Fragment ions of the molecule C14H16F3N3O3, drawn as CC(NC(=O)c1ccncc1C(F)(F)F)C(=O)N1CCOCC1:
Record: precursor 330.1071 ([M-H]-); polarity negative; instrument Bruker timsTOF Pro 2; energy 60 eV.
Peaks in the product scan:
INTENSE: 146.0225 [C6H3F3N-]
MODERATE: 126.0164 [C6H2F2N-],99.0057
FAINT: 68.9968 [CF3-],106.0104 [C6HFN-],76.0192 [C5H2N-]
